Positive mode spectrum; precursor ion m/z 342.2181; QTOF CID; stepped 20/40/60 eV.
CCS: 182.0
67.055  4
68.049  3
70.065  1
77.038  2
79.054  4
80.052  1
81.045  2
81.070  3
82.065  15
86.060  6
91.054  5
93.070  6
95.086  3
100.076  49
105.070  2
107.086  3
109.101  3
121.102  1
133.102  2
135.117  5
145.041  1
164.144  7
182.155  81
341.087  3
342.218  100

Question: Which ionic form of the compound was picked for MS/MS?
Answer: [M+H]+
Question: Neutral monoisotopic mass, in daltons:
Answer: 341.2103
Question: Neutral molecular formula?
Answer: C20H27N3O2
Question: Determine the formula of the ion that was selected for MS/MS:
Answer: C20H28N3O2+
Question: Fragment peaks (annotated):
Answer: 182.155 C11H20NO+; 164.144 C11H18N+; 135.117 C10H15+; 100.076 C5H10NO+; 93.070 C7H9+; 91.054 C7H7+; 86.060 C4H8NO+; 82.065 C5H8N+
Question: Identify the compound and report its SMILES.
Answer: N#Cc1ccccc1NC(=O)CCN1CC(O)CC1C1CCCCC1
